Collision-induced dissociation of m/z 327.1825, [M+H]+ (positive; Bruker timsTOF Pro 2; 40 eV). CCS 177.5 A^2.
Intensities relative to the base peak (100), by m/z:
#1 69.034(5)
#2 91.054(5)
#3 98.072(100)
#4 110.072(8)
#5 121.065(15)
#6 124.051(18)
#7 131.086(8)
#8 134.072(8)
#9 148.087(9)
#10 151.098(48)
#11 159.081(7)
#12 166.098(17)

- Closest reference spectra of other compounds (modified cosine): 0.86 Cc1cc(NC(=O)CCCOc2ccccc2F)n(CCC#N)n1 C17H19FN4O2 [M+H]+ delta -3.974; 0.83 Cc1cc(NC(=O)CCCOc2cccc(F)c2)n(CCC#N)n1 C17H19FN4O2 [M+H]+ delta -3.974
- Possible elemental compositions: C18H22N4O2 (+2.9 ppm), C18H30OS2 (+4.3 ppm), C15H26ClF3N2 (+4.8 ppm), C10H26N6O4S (+4.9 ppm), C13H28FN2O4P (-5.7 ppm); 32 CHNOPSFCl formulas within 10 ppm
- Determine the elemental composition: C18H22N4O2
- For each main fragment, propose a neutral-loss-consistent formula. 166.098 C8H12N3O+; 151.098 C7H11N4+; 124.051 C5H6N3O+; 121.065 C8H9O+; 98.072 C4H8N3+
- RDB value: 10
- Identify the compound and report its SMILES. Cc1cc(NC(=O)CCCOc2ccccc2C)n(CCC#N)n1
